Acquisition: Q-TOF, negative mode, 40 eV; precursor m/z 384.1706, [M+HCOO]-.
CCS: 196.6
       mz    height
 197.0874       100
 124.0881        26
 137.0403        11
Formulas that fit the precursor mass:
C13H27FN3O4P (+0.2 ppm), C15H25N5O2S (-1.5 ppm), C13H19F2N9 (-2.2 ppm), C18H21N5O2 (+8.5 ppm), C11H25N5O7 (-8.8 ppm); 32 CHNOPSFCl formulas within 10 ppm
Elemental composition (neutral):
C15H25N5O2S
Known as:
4-(3-methyl-1,2,4-thiadiazol-5-yl)-N-[(1r,4r)-4-hydroxycyclohexyl]-1,4-diazepane-1-carboxamide
Proposed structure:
Cc1nsc(N2CCCN(C(=O)NC3CCC(O)CC3)CC2)n1
